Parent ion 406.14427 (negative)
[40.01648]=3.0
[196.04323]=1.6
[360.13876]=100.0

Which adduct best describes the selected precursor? [M+HCOO]-. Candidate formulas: C18H23N3O3S (+0.2 ppm), C9H25FN7O3PS (-0.2 ppm), C16H17F2N7O (-0.5 ppm), C13H24ClN7OS (+2.5 ppm), C11H20FN9O2S (+4.4 ppm); 40 CHNOPSFCl formulas within 5 ppm. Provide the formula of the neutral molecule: C18H23N3O3S. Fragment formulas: 360.13876 C18H22N3O3S-. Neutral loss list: CH2O2 (formic acid from the adduct) to 360.13876. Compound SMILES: c1ccc(C2CC2)cc1S(=O)(=O)NC1CC(Cn2cccn2)CC1O. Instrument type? Orbitrap ID-X. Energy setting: NCE 20.
